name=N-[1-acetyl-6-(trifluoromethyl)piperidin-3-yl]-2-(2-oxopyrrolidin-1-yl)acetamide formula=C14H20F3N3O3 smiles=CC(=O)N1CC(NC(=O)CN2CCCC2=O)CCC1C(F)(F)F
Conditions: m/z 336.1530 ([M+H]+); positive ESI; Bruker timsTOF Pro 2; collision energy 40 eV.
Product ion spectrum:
70.0661 = 4 C4H8N+; 98.0610 = 100 C5H8NO+; 126.0557 = 13; 152.0692 = 23 C6H9F3N+
CCS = 171.9
